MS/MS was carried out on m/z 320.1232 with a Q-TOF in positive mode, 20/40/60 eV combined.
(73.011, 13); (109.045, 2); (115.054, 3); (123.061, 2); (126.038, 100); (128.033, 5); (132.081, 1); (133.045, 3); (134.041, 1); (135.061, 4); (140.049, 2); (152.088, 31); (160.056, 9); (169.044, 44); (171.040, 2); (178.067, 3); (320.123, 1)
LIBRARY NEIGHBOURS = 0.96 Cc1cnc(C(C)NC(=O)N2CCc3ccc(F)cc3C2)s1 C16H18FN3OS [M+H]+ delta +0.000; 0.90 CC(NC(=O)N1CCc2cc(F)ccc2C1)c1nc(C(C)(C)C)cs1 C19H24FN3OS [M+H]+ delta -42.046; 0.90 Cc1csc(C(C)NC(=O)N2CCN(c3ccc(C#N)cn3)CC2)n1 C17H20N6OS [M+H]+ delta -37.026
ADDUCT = [M+H]+
FORMULA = C16H18FN3OS
SMILES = c1(C(C)NC(=O)N2CCc3cc(F)ccc3C2)ncc(C)s1
